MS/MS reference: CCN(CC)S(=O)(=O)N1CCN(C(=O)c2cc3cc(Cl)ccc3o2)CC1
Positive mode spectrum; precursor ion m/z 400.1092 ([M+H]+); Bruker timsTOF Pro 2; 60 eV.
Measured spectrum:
**strong [above 30% of base peak]** 178.9900 123.0001
**medium [5-30%]** 79.9806 68.0501
**weak [below 5%]** 83.0608 108.0119 84.0687 72.0817 136.0430 165.0108
